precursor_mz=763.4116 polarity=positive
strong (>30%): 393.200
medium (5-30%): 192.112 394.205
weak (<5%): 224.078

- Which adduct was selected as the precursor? [2M+Na]+
- Monoisotopic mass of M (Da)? 370.2117
- Give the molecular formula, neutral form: C19H26N6O2
- Annotated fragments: 192.112 C8H15N3NaO+
- Ring/double-bond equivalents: 10
- Write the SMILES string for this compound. Cc1nc2ccccc2n1CCNC(=O)N1CCC(N2CCNC2=O)CC1
- What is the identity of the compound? N-[2-(2-methyl-1H-1,3-benzodiazol-1-yl)ethyl]-4-(2-oxoimidazolidin-1-yl)piperidine-1-carboxamide
- Instrument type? Bruker timsTOF Pro 2
- Energy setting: 20/40/60 eV combined
- Collision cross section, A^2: 253.7
